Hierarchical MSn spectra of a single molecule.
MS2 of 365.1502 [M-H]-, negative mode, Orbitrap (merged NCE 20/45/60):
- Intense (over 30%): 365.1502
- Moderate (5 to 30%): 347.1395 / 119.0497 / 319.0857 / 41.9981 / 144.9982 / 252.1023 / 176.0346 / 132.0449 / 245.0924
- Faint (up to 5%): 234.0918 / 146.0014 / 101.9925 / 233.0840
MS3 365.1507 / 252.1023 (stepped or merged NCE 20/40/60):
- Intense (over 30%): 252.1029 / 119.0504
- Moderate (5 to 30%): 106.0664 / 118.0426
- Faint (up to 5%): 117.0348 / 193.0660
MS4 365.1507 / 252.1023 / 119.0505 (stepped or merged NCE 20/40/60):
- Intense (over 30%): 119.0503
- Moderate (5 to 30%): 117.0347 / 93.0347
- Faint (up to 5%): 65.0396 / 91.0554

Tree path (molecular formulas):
C21H21N2O4-, minus C5H7NO2 gives C16H14NO2-, minus C8H7NO gives C8H7O-
Composition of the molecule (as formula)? C21H22N2O4
Proposed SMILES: Cc1c(NC(=O)c2ccc3c(c2)CCO3)cccc1C(=O)N1CCOCC1
